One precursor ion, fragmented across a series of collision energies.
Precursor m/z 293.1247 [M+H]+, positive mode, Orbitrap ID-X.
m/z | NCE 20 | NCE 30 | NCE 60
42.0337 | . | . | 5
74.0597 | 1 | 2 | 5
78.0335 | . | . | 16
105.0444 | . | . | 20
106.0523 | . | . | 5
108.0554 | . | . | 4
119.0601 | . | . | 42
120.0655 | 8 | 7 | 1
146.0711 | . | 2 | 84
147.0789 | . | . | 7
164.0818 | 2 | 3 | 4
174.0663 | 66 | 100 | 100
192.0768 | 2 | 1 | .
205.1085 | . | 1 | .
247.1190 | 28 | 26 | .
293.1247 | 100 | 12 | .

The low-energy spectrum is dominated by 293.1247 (C13H17N4O4+), the high-energy spectrum by 174.0663 (C9H8N3O+).
1. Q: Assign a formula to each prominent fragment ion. 247.1190 C12H15N4O2+, 174.0663 C9H8N3O+, 146.0711 C8H8N3+
2. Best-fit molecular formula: C13H16N4O4
3. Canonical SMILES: Cc1cc2ncc(C(=O)NCC(C)(O)C(=O)O)c(C)n2n1
